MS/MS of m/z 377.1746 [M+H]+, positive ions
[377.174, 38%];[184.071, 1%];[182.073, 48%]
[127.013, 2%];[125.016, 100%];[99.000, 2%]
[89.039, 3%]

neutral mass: 376.1666
candidate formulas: C19H25ClN4O2 (+1.9 ppm), C18H25N4O3P (+2.4 ppm), C20H28N2OS2 (+8.0 ppm); 95 CHNOPSFCl formulas within 10 ppm
formula: C19H25ClN4O2
diagnostic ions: 125.016 = chlorobenzyl
rdbe: 9
smiles: CCN(CC(=O)N1CCCC(c2nc(C)no2)C1)Cc1ccccc1Cl
instrument: Bruker timsTOF Pro 2
collision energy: 20/40/60 eV combined
ccs: 186.2
